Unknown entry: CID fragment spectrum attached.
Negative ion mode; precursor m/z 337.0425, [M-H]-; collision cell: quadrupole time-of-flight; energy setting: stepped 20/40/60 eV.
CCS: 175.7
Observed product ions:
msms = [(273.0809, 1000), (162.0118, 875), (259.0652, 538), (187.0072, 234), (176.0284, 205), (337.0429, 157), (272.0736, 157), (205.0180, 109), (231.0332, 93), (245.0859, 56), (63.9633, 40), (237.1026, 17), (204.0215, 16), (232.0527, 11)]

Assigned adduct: [M-H]-. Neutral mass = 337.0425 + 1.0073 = 338.0498 Da.
formula_candidates=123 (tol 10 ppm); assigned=C15H15ClN2O3S; error=+1.7 ppm; rdbe=9
Explained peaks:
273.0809 C15H14ClN2O-, loss of sulfur dioxide (O2S)
259.0652 C14H12ClN2O-, loss of CH2O2S
245.0859 C14H14ClN2-, loss of CO3S
231.0332 C12H8ClN2O-, loss of C3H6O2S
205.0180 C10H6ClN2O-, loss of C5H8O2S
187.0072 C10H4ClN2-, loss of C5H10O3S
162.0118 C9H5ClN-, loss of C6H9NO3S
63.9633 O2S-, loss of C15H14ClN2O
Annotation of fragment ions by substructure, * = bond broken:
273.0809 *CC(NC(=O)c1ccnc2cc(Cl)ccc12)C(*)(C)C
259.0652 *C(NC(=O)c1ccnc2cc(Cl)ccc12)C(*)(C)C
231.0332 *CC(*)NC(=O)c1ccnc2cc(Cl)ccc12
205.0180 *NC(=O)c1ccnc2cc(Cl)ccc12
Output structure CC1(C)C(NC(=O)c2ccnc3cc(Cl)ccc23)CS1(=O)=O, formula C15H15ClN2O3S.
